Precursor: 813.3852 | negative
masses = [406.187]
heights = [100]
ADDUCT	[2M-H]-
NEUTRAL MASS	407.1957
FORMULA	C22H25N5O3
FRAGMENTS	406.187 C22H24N5O3-
INSTRUMENT	Bruker timsTOF Pro 2
COLLISION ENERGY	40 eV
CCS	279.2
